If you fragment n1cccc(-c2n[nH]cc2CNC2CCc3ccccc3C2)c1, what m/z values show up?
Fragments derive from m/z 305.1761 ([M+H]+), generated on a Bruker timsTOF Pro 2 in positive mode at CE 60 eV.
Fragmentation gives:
No. mass Height ion
1 77.0386 7 C6H5+
2 89.0385 7 C7H5+
3 90.0464 14 C7H6+
4 91.0544 58 C7H7+
5 103.0549 9 C8H7+
6 104.0504 13
7 115.0545 13 C9H7+
8 116.0621 15 C9H8+
9 117.0576 100 C8H7N+
10 129.0696 13 C10H9+
11 130.0661 25 C9H8N+
12 131.0612 16 C8H7N2+
13 131.0859 17 C10H11+
14 132.0813 10 C9H10N+
15 158.0717 8 C9H8N3+
16 160.0872 9 C9H10N3+
Ion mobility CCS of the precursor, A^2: 167.8
